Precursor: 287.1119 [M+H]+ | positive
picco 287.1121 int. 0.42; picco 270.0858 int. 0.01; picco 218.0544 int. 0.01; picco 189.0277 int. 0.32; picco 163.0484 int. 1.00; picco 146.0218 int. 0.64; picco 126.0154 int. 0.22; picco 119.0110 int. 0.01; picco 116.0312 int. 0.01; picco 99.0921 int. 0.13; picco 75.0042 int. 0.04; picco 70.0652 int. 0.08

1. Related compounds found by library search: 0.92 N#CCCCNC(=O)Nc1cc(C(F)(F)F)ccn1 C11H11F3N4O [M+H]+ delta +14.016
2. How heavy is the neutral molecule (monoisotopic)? 286.1041
3. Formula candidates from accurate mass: C8H19ClN4O5 (+0.8 ppm), C12H13F3N4O (+1.7 ppm), C14H22O2S2 (-5.2 ppm); 33 CHNOPSFCl formulas within 10 ppm
4. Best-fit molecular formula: C12H13F3N4O
5. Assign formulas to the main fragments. 189.0277 C7H4F3N2O+, 163.0484 C6H6F3N2+, 146.0218 C6H3F3N+, 126.0154 C6H2F2N+, 99.0921 C5H11N2+, 70.0652 C4H8N+
6. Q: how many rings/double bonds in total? 7
7. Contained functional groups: nitrile, urea, pyridine, trifluoromethyl
8. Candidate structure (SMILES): CC(C)(C#N)CNC(=O)Nc1cc(C(F)(F)F)ccn1
9. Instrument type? Bruker timsTOF Pro 2
10. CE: 20/40/60 eV combined
11. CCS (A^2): 161.7
